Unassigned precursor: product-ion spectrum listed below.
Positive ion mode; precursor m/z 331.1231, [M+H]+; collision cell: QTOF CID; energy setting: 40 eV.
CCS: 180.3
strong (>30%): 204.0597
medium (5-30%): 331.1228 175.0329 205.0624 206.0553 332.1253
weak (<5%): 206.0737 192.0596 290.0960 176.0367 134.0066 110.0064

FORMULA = C16H18N4O2S
SMILES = Cc1cc(N2CC3(CC(O)CNC3=O)C2)nc(-c2cccs2)n1
